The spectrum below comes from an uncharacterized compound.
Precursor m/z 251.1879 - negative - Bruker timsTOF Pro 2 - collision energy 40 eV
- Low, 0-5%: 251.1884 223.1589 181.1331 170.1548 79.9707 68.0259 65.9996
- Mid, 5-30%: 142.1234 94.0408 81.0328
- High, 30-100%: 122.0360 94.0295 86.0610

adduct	[M-H]-
neutral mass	252.1950
formula	C13H24N4O
rdbe	4
groups	amide
smiles	CCC(CC)CN(CC)C(=O)CCc1c[nH]nn1
